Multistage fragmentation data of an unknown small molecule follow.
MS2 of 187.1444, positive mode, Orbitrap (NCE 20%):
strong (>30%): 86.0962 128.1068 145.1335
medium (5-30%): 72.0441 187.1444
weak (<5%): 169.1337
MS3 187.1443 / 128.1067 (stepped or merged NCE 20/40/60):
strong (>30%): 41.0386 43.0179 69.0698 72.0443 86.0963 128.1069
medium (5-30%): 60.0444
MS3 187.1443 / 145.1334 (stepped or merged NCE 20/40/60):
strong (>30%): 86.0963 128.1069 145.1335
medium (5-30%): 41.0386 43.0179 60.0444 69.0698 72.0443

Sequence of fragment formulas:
C9H19N2O2+, minus C2H5NO gives C7H14NO+
C9H19N2O2+, minus C2H2O gives C7H17N2O+
Q: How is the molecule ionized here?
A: [M+H]+
Q: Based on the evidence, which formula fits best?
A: C9H18N2O2
Q: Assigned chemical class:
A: Carboxylic acid derivatives
Q: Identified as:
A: N-(5-acetamidopentyl)acetamide
Q: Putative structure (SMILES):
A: CC(=O)NCCCCCNC(C)=O
